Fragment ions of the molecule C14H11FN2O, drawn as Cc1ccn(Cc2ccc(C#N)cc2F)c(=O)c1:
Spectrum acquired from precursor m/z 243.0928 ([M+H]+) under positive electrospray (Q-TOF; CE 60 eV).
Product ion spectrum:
major (> 30 %) | 107.030 [C7H4F+]; 134.041 [C8H5FN+]
moderate (5–30 %) | 81.014; 83.030; 108.027
minor (≤ 5 %) | 88.019; 114.035
